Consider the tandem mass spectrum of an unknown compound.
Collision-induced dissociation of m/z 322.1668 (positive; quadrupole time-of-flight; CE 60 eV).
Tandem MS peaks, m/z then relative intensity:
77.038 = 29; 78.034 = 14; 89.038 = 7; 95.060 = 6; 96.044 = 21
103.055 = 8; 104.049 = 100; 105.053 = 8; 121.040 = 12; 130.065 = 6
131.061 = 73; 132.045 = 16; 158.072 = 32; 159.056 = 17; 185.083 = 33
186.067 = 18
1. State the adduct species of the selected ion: [M+H]+
2. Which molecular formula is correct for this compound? C18H19N5O
3. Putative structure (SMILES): Cc1cc(C(=O)N(c2cccnc2)C(C)C)ccc1-n1cncn1
